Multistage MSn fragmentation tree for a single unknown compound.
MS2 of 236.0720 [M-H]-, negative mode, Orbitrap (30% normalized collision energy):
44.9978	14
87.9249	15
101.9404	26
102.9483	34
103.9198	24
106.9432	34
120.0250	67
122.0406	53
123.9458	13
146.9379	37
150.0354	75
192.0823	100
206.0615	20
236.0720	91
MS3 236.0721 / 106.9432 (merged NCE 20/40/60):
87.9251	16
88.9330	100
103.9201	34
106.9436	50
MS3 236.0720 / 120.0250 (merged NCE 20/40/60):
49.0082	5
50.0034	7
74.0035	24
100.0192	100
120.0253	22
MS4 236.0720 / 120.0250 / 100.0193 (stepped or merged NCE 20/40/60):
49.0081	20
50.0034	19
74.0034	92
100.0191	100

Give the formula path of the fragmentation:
C12H11FNO3-, minus C5H8O3 gives C7H3FN-, minus FH gives C7H2N-
- Which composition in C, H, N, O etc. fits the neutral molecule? C12H12FNO3
- Elucidated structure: O=C(O)C1CC(=O)N(Cc2cccc(F)c2)C1
